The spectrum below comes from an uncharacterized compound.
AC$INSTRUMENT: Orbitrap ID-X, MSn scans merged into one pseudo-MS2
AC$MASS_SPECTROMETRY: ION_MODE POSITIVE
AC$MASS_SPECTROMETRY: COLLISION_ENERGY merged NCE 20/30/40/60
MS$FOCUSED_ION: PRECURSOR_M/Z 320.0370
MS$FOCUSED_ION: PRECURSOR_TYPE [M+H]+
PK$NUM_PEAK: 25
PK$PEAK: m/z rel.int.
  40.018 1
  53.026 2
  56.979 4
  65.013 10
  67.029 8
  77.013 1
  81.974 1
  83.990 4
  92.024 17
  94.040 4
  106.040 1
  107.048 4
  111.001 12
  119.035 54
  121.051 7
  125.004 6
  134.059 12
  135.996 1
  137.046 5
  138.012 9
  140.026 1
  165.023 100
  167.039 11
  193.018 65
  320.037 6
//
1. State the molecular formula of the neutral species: C13H10ClN5OS
2. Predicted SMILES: O=C(CSc1ncnc2nc[nH]c12)Nc1ccccc1Cl
